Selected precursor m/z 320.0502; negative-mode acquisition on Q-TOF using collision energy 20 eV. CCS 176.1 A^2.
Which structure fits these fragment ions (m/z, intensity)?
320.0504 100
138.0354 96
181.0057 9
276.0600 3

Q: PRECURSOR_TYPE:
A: [M-H]-
Q: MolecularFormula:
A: C16H13ClFNO3
Q: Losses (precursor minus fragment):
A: CO2 (carbon dioxide) to 276.0600
Q: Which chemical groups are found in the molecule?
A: carboxylic acid, amide, benzene ring, aryl fluoride, aryl chloride
Q: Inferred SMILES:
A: O=C(O)CC(NC(=O)c1ccc(F)cc1)c1cccc(Cl)c1
